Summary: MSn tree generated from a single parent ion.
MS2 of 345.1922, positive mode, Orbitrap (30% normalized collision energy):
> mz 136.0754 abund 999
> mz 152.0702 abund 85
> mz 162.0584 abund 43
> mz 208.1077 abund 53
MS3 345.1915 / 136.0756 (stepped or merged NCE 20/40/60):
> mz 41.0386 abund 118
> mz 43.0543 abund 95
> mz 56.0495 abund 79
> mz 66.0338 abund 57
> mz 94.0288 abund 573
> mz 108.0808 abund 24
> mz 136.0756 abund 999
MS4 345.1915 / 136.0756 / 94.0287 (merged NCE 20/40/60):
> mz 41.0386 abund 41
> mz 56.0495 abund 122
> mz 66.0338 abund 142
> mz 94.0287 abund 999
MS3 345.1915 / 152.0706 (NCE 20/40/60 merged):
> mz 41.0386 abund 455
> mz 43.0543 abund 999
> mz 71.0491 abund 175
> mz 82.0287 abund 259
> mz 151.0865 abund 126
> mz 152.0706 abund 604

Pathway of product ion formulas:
C18H25N4O3+, minus C10H15N3O2 gives C8H10NO+, minus C3H6 gives C5H4NO+
C18H25N4O3+, minus C10H15N3O gives C8H10NO2+
ADDUCT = [M+H]+
FORMULA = C18H24N4O3
SMILES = CCCn1cccc1C(=O)N1CCC2CCC21c1nnc(COC)o1
